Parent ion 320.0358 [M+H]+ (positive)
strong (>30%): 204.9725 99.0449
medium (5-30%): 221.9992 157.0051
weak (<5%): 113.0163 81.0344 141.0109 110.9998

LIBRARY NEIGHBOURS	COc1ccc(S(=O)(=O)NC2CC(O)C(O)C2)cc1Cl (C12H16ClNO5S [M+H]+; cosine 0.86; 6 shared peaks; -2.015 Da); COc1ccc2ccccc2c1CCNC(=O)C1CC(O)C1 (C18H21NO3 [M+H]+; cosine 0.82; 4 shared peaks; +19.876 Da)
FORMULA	C12H14ClNO5S
SMILES	COc1ccc(Cl)cc1S(=O)(=O)NC1CC(C(=O)O)C1
INSTRUMENT	Bruker timsTOF Pro 2
COLLISION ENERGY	20 eV
CCS	168.7
